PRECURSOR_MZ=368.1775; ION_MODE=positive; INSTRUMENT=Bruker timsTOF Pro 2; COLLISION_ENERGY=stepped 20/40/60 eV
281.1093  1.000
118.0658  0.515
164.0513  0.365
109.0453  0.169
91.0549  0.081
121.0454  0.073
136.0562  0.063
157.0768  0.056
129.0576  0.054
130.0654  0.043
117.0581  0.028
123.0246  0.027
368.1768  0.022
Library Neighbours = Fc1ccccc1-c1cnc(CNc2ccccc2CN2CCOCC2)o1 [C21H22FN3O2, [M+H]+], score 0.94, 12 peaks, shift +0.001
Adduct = [M+H]+
Formula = C21H22FN3O2
Diagnostic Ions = 109.0453 = fluorobenzyl
Smiles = Fc1ccc(-c2cnc(CNc3ccccc3CN3CCOCC3)o2)cc1
